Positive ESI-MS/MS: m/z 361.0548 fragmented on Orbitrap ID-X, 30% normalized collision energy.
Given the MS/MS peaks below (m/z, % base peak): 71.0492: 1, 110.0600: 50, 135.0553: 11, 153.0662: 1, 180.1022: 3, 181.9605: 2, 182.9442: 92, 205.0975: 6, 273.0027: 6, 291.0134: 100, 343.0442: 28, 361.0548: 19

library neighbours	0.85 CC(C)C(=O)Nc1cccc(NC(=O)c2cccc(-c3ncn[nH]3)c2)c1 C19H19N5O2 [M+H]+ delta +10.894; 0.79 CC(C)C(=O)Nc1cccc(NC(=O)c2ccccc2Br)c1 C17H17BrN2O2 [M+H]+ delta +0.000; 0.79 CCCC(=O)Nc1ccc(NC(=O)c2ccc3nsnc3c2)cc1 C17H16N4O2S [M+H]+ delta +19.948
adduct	[M+H]+
formula	C17H17BrN2O2
groups	amide; benzene ring; aryl bromide
smiles	CCCC(=O)Nc1cccc(NC(=O)c2ccccc2Br)c1
